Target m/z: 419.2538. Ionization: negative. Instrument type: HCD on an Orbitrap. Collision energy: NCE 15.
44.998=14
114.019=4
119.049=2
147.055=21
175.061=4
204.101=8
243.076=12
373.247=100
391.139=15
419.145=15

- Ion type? [M+HCOO]-
- Neutral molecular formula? C22H34N2O3
